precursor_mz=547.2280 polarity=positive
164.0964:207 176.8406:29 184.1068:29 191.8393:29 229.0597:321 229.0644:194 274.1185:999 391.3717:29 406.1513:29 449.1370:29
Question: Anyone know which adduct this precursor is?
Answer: [2M+H]+
Question: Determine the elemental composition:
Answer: C14H15N3O3
Question: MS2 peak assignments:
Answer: 274.1185 C14H16N3O3+, 229.0597 C12H9N2O3+, 164.0964 C9H12N2O+
Question: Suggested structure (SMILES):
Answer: Cc1cc(C(=O)Nc2cccc(C(=O)N(C)C)c2)no1
Question: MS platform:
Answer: Bruker timsTOF Pro 2
Question: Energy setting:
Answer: 40 eV
Question: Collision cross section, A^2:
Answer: 224.8
